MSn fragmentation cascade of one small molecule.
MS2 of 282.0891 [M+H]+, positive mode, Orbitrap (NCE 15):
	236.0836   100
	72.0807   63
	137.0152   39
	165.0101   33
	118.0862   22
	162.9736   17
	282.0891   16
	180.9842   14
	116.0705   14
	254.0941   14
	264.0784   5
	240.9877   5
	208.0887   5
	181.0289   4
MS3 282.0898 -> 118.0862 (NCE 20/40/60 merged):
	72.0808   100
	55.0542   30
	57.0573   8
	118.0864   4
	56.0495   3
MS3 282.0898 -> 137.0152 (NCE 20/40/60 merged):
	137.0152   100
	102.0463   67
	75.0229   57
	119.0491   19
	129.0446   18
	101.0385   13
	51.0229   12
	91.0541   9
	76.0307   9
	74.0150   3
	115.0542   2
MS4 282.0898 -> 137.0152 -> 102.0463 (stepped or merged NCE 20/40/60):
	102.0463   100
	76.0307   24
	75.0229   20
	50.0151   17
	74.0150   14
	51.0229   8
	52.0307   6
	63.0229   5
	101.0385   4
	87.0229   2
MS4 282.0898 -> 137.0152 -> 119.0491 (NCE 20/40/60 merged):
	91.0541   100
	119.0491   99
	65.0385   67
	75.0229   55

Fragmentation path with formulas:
C14H17ClNO3+ -(C9H5ClO)-> C5H12NO2+
C14H17ClNO3+ -(C6H11NO3)-> C8H6Cl+ -(Cl)-> C8H6+
{"formula": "C14H16ClNO3", "smiles": "CC(C)C(NC(=O)C1Cc2ccc(Cl)cc21)C(=O)O"}
